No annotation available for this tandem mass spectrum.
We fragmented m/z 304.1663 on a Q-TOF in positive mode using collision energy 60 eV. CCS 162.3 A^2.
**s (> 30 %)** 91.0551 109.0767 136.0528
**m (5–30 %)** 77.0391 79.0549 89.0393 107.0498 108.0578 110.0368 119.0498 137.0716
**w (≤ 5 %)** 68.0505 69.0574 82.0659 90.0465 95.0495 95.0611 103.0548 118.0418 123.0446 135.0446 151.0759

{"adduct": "[M+H]+", "formula": "C16H21N3O3", "smiles": "COc1cc(CCNC(=O)Cc2c(C)n[nH]c2C)ccc1O", "name": "2-(3,5-dimethyl-1H-pyrazol-4-yl)-N-[2-(4-hydroxy-3-methoxyphenyl)ethyl]acetamide"}
